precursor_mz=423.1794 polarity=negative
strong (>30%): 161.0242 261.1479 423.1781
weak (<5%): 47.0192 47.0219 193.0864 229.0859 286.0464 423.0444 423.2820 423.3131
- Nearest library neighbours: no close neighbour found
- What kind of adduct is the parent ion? [M-H]-
- Exact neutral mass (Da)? 424.1886
- Formula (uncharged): C25H28O6
- Assign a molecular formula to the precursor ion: C25H27O6-
- Annotate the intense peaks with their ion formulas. 286.0464 C15H10O6-, 261.1479 C16H21O3-, 161.0242 C9H5O3-
- Which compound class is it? Phenylpropanoids and polyketides > Isoflavonoids > Isoflavans
- NPClassifier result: Shikimates and Phenylpropanoids; Isoflavonoids; Isoflavanones
- Write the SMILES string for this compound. C(C=C(C)C)c1c(O)c(CC=C(C)C)c(O)c2c1OCC(c1ccc(O)cc1O)C2=O
- Identify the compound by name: Orientanol E
- Taxa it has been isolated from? Erythrina variegata, Erythrina addisoniae
- Instrument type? Orbitrap ID-X
- Collision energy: 20% (normalized)
